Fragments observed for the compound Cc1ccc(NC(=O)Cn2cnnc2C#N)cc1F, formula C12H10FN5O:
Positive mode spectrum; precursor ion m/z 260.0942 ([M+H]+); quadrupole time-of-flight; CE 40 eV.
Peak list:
{"productMz": [77.0389, 83.0296, 91.0545, 95.0307, 97.0452, 109.0453, 110.0526, 111.0607, 117.0573, 118.0651, 121.0450, 122.0407, 123.0481, 123.0609, 138.0718, 151.0430], "rel": [23, 34, 144, 39, 24, 298, 136, 238, 46, 105, 25, 36, 47, 62, 999, 41], "annotation": ["C6H5+", "", "C7H7+", "C6H4F+", "C6H6F+", "C7H6F+", "C7H7F+", "C7H8F+", "", "C8H8N+", "", "C7H5FN+", "C7H6FN+", "", "C8H9FN+", ""]}
